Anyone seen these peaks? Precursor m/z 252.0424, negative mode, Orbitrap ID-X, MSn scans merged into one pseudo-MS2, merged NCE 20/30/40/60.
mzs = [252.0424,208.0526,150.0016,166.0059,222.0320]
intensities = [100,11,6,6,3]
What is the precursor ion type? [M-H]-
What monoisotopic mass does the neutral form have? 253.0506
What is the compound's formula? C12H12ClNO3
Assign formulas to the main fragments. 222.0320 C11H9ClNO2-, 208.0526 C11H11ClNO-, 166.0059 C8H5ClNO-
Structure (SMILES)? O=C(O)C1CC(=O)N(Cc2ccccc2Cl)C1
